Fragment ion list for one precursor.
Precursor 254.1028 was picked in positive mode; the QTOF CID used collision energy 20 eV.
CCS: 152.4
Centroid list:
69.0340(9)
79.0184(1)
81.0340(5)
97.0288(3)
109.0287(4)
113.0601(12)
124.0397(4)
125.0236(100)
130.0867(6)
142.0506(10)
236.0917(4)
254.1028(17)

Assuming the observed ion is [M+H]+, M is 254.1028 - 1.0073 = 253.0955 Da.
11 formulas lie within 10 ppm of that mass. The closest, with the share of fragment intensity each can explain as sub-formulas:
C12H15NO5 +2.0 ppm, 100%
C10H17F2NO2S +2.8 ppm, 87%
C10H12FN5O2 -7.8 ppm, 28%
C11H16N3O2P -9.8 ppm, 28%
Formula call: C12H15NO5 | +2.0 ppm | RDBE 6
Given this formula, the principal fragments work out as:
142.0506 C6H8NO3+, loss of C6H8O2
130.0867 C6H12NO2+, loss of C6H4O3
125.0236 C6H5O3+, loss of C6H11NO2
113.0601 C6H9O2+, loss of C6H7NO3
69.0340 C4H5O+, loss of C8H11NO4
Product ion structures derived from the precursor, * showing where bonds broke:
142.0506 *NCc1ccc(C(=O)O)o1
130.0867 *NC(=O)CC1CCOC1
125.0236 *Cc1ccc(C(=O)O)o1
113.0601 *C(=O)CC1CCOC1
Best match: O=C(CC1CCOC1)NCc1ccc(C(=O)O)o1 [C12H15NO5]
